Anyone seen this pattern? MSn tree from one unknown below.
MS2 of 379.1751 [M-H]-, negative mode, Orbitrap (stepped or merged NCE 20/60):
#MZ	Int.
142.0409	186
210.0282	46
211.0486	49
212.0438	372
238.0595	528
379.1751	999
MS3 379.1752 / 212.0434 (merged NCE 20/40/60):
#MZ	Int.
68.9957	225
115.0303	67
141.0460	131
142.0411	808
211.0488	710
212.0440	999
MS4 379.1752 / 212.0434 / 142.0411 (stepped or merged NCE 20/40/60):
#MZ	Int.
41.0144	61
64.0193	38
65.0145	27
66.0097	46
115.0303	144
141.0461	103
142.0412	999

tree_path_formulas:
C19H22F3N4O-, minus C10H17NO gives C9H5F3N3-, minus CHF3 gives C8H4N3-
Q: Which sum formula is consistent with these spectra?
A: C19H23F3N4O
Q: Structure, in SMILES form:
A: C1(CN2CCC(Nc3nc(C(F)(F)F)nc4ccccc34)CC2)CCCO1
